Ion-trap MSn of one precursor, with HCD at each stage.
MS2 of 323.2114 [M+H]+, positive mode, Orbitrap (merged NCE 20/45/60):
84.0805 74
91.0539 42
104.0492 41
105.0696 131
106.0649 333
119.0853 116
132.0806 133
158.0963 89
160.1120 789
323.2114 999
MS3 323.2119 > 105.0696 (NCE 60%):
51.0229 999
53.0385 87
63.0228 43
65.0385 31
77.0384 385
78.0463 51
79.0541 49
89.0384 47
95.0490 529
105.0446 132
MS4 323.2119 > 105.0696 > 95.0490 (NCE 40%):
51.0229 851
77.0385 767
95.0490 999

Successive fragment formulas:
C21H27N2O+ -(C13H18N2O)-> C8H9+
formula: C21H26N2O
smiles: Cc1ccccc1CCC(=O)NCC1CCCN1c1ccccc1
